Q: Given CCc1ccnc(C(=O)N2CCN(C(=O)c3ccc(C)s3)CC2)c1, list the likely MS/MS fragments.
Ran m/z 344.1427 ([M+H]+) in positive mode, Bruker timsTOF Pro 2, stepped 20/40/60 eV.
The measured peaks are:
97.011|5% "C5H5S+", 106.066|4% "C7H8N+", 125.006|100% "C6H5OS+", 246.125|6% "C13H16N3O2+", 344.143|35% "C18H22N3O2S+"
